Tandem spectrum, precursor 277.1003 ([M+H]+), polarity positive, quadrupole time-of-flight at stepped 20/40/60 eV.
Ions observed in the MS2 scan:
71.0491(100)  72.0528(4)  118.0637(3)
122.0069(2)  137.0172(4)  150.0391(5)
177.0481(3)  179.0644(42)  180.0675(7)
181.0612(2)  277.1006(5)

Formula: C14H16N2O2S
Proposed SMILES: N#Cc1c(NC(=O)C2CCCO2)sc2c1CCCC2
